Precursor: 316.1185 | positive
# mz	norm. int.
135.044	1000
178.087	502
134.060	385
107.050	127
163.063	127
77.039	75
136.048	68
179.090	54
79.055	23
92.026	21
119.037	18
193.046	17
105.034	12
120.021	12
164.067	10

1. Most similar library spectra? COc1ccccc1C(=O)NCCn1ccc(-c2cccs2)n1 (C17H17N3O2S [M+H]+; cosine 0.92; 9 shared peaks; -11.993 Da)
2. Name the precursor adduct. [M+H]+
3. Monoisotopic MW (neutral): 315.1107
4. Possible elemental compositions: C11H23Cl2N3O3 (-1.3 ppm), C13H13F4N5 (+1.6 ppm), C17H17NO5 (+1.7 ppm), C15H22FNOS2 (-4.6 ppm); 45 CHNOPSFCl formulas within 10 ppm
5. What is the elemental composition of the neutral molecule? C17H17NO5
6. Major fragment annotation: 178.087 C10H12NO2+, 135.044 C8H7O2+, 134.060 C8H8NO+
7. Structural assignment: COc1ccccc1C(=O)NCCOc1ccc2c(c1)OCO2
8. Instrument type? Bruker timsTOF Pro 2
9. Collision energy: 40 eV
10. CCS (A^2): 174.8
